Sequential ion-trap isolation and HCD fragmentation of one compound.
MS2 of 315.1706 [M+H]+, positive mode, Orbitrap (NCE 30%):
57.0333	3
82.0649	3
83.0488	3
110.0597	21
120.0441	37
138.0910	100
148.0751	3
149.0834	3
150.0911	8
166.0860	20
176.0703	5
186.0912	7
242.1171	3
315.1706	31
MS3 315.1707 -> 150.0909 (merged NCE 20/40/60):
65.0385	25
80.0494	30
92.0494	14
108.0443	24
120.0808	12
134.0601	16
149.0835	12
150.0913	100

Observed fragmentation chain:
C18H23N2O3+ -(C9H11NO2)-> C9H12NO+
{"formula": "C18H22N2O3", "smiles": "n1oc(CC)c(CC(=O)N2c3ccccc3OCC2C)c1CC"}
